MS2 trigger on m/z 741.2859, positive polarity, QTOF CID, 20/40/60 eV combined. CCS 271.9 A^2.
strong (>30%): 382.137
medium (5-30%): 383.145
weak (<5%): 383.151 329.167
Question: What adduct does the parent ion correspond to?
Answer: [2M+Na]+
Question: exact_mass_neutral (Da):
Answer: 359.1481
Question: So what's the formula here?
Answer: C18H21N3O5
Question: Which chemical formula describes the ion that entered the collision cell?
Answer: C36H42N6NaO10+
